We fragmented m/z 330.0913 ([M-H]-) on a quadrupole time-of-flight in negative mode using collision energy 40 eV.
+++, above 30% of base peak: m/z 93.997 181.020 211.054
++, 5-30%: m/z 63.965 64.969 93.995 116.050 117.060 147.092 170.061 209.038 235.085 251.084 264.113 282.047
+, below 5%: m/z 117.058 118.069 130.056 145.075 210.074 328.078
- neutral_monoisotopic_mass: 331.0991
- Which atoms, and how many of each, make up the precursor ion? C16H16N3O3S-
- Peak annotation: 211.054 C9H11N2O2S-, 209.038 C9H9N2O2S-, 181.020 C8H7NO2S-, 147.092 C9H11N2-, 93.997 CH4NO2S-
- Can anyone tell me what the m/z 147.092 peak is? C9H11N2-
- Mass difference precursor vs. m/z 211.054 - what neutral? C7H5NO
- Identify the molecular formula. C16H17N3O3S
- Rings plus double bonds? 10
- What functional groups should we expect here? amide, sulfonamide, benzene ring, pyridine
- Resolved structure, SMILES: CNS(=O)(=O)c1ccc2c(c1)N(C(=O)c1ccc(C)nc1)CC2
